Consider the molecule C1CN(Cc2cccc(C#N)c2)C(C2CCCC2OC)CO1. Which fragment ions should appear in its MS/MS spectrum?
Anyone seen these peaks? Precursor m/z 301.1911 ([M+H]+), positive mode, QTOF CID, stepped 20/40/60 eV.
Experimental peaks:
89.0396:15.4
116.0504:100.0
159.0923:6.5
201.1026:93.5
269.1649:17.5
301.1915:57.8
CCS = 172.0
